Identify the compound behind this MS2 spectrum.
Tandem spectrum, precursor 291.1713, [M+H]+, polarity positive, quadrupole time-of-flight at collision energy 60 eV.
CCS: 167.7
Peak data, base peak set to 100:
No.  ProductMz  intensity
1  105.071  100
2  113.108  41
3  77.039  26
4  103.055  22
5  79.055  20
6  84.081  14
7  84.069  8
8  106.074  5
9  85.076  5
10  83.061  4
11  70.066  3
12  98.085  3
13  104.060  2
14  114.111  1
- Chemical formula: C16H22N2O3
- Propose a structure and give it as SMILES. Cc1ccc(CC(=O)N2CCN(C(C)C(=O)O)CC2)cc1
